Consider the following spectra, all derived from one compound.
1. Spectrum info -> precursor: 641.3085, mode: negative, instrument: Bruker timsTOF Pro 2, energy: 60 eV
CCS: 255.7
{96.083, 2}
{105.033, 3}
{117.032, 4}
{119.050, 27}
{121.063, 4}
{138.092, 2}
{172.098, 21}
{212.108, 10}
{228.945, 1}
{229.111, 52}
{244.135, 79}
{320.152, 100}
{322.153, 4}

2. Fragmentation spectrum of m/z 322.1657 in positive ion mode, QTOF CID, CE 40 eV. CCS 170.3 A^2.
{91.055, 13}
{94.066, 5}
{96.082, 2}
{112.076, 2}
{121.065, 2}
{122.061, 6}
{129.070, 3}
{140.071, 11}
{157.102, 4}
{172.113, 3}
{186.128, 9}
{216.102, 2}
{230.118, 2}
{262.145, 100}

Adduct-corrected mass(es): 321.1579 from 641.3085 as [2M-H]-, 321.1584 from 322.1657 as [M+H]+.
formula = C17H23NO5
fragments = from the [2M-H]- precursor, 320.152 C17H22NO5-, 244.135 C15H18NO2-, 212.108 C14H14NO-, 172.098 C8H14NO3-, 119.050 C8H7O-
smiles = COCC1(C(=O)O)CCN(C(=O)C(OC)c2ccccc2)CC1
